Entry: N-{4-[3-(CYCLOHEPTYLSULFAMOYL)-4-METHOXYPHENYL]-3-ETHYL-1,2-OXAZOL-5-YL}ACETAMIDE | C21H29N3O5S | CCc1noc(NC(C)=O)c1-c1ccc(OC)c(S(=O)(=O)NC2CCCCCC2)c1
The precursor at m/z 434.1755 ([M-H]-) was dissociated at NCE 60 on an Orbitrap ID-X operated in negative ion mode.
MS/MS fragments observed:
| m/z | rel. int. | ion |
|---|---|---|
| 267.093 | 100 |  |
| 293.096 | 72 | C14H17N2O3S- |
| 123.008 | 35 |  |
| 41.998 | 32 | CNO- |
| 176.074 | 23 | C7H14NO2S- |
| 63.962 | 20 | O2S- |
| 305.096 | 11 | C15H17N2O3S- |
| 64.970 | 8 | HO2S- |
| 159.068 | 8 |  |
| 139.003 | 7 |  |
| 146.024 | 7 |  |
| 202.074 | 7 |  |
| 201.030 | 6 |  |
| 333.127 | 6 | C17H21N2O3S- |
| 319.111 | 4 | C16H19N2O3S- |
| 362.118 | 4 | C17H20N3O4S- |
